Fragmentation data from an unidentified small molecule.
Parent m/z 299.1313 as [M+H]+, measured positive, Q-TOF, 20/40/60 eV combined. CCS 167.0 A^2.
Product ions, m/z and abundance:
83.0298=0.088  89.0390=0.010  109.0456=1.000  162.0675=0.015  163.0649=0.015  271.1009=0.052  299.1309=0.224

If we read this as [M+H]+, the neutral should be 299.1313 - 1.0073 = 298.1240 Da.
10 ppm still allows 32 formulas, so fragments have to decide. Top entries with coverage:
C13H16F2N4O2 -0.4 ppm, 100%
C14H20FN2O2P -2.1 ppm, 100%
C15H20ClFN2O -2.7 ppm, 100%
C16H15FN4O +3.5 ppm, 99%
C11H18N6O2S +9.5 ppm, 100%
Coverage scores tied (C16H15FN4O, C13H16F2N4O2); formula set to C16H15FN4O (+3.5 ppm, RDBE 11).
Fragment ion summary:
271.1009 C14H12FN4O+, loss of ethylene (C2H4)
109.0456 C7H6F+, loss of C9H10N4O; fluorobenzyl
Each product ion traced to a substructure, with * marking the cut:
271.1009 *C(*)N(Cc1ccc(F)cc1)c1ncnc2onc(C)c12
109.0456 *Cc1ccc(F)cc1
What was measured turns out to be C1(N(Cc2ccc(F)cc2)c2ncnc3onc(C)c23)CC1, i.e. C16H15FN4O.
